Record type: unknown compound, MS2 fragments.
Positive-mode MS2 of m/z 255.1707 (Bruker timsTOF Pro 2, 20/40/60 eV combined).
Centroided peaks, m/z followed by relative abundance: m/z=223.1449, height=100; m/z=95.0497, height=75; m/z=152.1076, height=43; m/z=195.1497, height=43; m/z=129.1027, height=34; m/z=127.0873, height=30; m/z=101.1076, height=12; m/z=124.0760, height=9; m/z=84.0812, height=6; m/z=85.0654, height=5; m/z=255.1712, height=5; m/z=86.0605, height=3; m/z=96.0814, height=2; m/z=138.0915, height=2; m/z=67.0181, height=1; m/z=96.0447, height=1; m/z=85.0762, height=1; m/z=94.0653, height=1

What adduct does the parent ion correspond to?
[M+H]+
Which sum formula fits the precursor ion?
C13H23N2O3+
Fragmentation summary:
223.1449 C12H19N2O2+; 195.1497 C11H19N2O+; 152.1076 C9H14NO+; 129.1027 C6H13N2O+; 127.0873 C6H11N2O+; 124.0760 C7H10NO+; 101.1076 C5H13N2+; 95.0497 C6H7O+
So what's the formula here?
C13H22N2O3
Functional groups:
amide, lactam, methoxy
Elucidated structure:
COC1(CC(=O)N2CCCNC(=O)C2C)CCC1
Record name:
4-[2-(1-methoxycyclobutyl)acetyl]-3-methyl-1,4-diazepan-2-one
